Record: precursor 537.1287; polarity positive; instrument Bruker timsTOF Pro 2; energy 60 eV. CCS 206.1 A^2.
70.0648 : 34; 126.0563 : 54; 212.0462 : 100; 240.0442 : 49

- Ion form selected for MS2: [2M+H]+
- Determine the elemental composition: C12H13ClN2O3
- Ion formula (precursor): C24H27Cl2N4O6+
- Top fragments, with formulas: 126.0563 C6H8NO2+; 70.0648 C4H8N+
- rdbe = 7
- What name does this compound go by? N-(5-chloro-2-hydroxyphenyl)-6-oxopiperidine-3-carboxamide
- Can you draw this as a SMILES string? C(=O)(Nc1cc(Cl)ccc1O)C1CCC(=O)NC1
